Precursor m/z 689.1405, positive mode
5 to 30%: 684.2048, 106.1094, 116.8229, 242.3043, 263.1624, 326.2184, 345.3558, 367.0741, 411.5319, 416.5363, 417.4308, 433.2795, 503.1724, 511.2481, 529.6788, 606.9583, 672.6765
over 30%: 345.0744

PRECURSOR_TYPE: [2M+H]+. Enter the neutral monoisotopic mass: 344.0653. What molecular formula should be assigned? C17H16N2O2S2. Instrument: Bruker timsTOF Pro 2. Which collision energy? 20 eV. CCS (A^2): 236.6.
